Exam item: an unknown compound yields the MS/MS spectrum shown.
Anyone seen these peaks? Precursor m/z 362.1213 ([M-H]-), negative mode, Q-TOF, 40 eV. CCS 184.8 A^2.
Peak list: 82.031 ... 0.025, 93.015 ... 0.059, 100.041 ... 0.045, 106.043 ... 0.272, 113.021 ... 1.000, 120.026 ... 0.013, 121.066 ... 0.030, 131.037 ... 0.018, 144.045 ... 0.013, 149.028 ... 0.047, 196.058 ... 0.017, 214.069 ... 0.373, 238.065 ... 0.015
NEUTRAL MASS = 363.1282
PRECURSOR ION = C19H18F2NO4-
FRAGMENTS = 214.069 C10H10F2NO2-, 113.021 C6H3F2-, 93.015 C6H2F-
FORMULA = C19H19F2NO4
RDBE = 10
GROUPS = carboxylic acid; amide; methoxy; benzene ring; aryl fluoride
SMILES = COc1ccccc1CC(=O)N(CCC(=O)O)Cc1cccc(F)c1F
